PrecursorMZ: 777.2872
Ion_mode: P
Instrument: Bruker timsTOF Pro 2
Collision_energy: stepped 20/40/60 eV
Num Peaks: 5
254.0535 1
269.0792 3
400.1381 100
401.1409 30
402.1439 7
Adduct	[2M+Na]+
Neutral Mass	377.1488
Formula	C20H19N5O3
Fragments	400.1381 C20H19N5NaO3+
Smiles	COc1ccc(NC(=O)c2cnn(C)c2)cc1OCc1cn2ccccc2n1
Name	N-[3-({imidazo[1,2-a]pyridin-2-yl}methoxy)-4-methoxyphenyl]-1-methyl-1H-pyrazole-4-carboxamide
